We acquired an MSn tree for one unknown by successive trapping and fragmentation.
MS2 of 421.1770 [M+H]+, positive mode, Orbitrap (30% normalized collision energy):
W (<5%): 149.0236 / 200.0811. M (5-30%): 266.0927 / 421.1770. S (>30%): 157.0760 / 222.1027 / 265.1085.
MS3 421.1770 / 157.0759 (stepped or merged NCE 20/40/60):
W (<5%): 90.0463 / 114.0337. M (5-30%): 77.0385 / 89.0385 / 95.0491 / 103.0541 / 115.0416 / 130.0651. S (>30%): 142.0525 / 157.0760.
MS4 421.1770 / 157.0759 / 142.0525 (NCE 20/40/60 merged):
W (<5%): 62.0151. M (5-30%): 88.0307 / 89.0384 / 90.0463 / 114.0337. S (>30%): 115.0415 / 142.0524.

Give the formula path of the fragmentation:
C25H21N6O+, minus C15H12N4O gives C10H9N2+, minus CH3 gives C9H6N2+
Question: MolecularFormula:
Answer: C25H20N6O
Question: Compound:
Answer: N'-[(1-methyl-1H-indol-3-yl)methylene]-1,5-diphenyl-1H-1,2,4-triazole-3-carbohydrazide
Question: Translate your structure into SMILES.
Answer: Cn1cc(C=NNC(=O)c2nc(-c3ccccc3)n(-c3ccccc3)n2)c2ccccc21
